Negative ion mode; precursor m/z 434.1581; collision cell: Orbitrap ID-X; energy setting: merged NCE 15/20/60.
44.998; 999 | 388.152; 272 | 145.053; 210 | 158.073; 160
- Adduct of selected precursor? [M+HCOO]-
- Formulas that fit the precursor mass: C20H19N7O2 (-0.3 ppm), C25H21F2NO (+2.0 ppm), C17H28FN3O2S2 (-2.1 ppm); 51 CHNOPSFCl formulas within 5 ppm
- Assigned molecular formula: C20H19N7O2
- Fragment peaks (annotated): 388.152 C20H18N7O2-, 158.073 C9H8N3-
- Which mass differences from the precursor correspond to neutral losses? CH2O2 (formic acid from the adduct) to 388.152
- SMILES: COc1ccc(-n2nnc(C(=O)NCc3ccnc(-n4ccnc4)c3)c2C)cc1
